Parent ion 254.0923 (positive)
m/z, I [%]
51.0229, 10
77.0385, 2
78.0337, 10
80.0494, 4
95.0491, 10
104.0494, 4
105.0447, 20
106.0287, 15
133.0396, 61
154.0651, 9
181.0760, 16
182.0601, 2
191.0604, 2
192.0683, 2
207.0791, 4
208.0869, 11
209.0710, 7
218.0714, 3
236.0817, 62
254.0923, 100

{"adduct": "[M+H]+", "candidate_formulas": "C14H11N3O2 (-0.4 ppm), C11H15ClF3N (+2.0 ppm), C9H11F4N3O (+4.7 ppm); 9 CHNOPSFCl formulas within 5 ppm", "formula": "C14H11N3O2", "fragments": "236.0817 C14H10N3O+, 208.0869 C13H10N3+, 51.0229 C4H3+", "neutral_losses": "H2O (water) to 236.0817, CH2O2 (formic acid (or H2O + CO)) to 208.0869", "smiles": "c1(-c2cnn(-c3ccccc3)c2)c[nH]cc1C(=O)O", "name": "4-(1-phenyl-1H-pyrazol-4-yl)-1H-pyrrole-3-carboxylic acid", "instrument": "Orbitrap ID-X, MSn scans merged into one pseudo-MS2", "collision_energy": "stepped or merged NCE 20/30/40/45/60"}
